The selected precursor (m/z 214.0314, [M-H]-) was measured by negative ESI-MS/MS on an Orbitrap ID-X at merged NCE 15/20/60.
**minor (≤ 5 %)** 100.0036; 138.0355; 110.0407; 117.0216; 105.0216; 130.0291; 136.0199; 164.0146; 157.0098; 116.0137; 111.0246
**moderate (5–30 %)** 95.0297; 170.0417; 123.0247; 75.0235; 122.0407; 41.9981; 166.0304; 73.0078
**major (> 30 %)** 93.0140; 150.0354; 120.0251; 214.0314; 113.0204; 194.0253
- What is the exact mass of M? 215.0394
- MolecularFormula: C9H7F2NO3
- How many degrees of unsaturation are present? 6
- Notes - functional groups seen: carboxylic acid, amide, benzene ring, aryl fluoride
- Structural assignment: O=C(O)CNC(=O)c1ccc(F)cc1F
